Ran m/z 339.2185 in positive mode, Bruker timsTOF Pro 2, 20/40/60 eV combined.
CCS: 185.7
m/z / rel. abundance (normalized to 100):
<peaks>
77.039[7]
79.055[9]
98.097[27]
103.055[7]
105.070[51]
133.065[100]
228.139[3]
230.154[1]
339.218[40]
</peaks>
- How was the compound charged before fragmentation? [M+H]+
- Which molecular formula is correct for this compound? C20H26N4O
- Groups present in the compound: amide, secondary amine, benzene ring, pyrimidine
- Deduced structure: C1CCNCCC1N(Cc1cncnc1)C(=O)c1cc(C)ccc1C
